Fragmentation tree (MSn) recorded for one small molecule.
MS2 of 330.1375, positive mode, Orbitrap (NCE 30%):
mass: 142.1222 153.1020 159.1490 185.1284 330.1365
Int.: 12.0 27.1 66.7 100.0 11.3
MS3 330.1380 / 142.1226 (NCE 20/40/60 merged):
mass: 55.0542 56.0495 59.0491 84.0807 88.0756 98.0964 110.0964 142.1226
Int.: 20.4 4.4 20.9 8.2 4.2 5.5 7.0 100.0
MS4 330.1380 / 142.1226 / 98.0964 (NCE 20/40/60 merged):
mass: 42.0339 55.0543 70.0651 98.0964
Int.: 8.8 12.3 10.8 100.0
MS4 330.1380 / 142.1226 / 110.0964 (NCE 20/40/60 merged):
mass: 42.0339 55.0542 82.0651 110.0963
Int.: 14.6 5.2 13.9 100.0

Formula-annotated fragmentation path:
C15H22ClFN3O2+, minus C7H6ClFN2O gives C8H16NO+, minus C2H4O gives C6H12N+
C15H22ClFN3O2+, minus C7H6ClFN2O gives C8H16NO+, minus CH4O gives C7H12N+
1. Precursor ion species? [M+H]+
2. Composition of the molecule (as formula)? C15H21ClFN3O2
3. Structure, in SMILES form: COCCN1CCC(CNC(=O)Nc2ccc(F)c(Cl)c2)C1
